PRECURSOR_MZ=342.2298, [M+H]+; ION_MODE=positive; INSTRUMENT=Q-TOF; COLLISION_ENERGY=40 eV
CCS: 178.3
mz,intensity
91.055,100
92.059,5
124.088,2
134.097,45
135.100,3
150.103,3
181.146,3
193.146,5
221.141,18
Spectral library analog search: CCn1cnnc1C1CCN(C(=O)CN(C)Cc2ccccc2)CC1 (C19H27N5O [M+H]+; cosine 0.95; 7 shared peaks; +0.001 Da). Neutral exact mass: 341.2216. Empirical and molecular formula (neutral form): C19H27N5O. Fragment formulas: 221.141 C11H17N4O+; 193.146 C10H17N4+; 134.097 C9H12N+; 91.055 C7H7+. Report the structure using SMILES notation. CCn1cnnc1C1CCCN(C(=O)CN(C)Cc2ccccc2)C1.
